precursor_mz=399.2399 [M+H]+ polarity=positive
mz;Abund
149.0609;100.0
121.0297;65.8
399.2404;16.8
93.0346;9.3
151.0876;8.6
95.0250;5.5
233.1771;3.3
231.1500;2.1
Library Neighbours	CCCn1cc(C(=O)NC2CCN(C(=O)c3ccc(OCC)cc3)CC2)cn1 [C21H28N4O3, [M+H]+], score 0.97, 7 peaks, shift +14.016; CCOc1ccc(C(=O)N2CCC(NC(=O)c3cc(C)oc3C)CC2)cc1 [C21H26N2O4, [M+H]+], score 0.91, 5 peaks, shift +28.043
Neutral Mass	398.2318
Candidate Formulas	C22H30N4O3 (+2.1 ppm), C17H36FN2O5P (-4.9 ppm), C10H27F5N10O (+9.2 ppm); 60 CHNOPSFCl formulas within 10 ppm
Formula	C22H30N4O3
Fragments	149.0609 C9H9O2+, 121.0297 C7H5O2+, 93.0346 C6H5O+
Smiles	c1(C(=O)N2CCC(NC(=O)c3cnn(CC(C)C)c3)CC2)ccc(OCC)cc1
Instrument	Bruker timsTOF Pro 2
Collision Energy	20/40/60 eV combined
Ccs	211.4
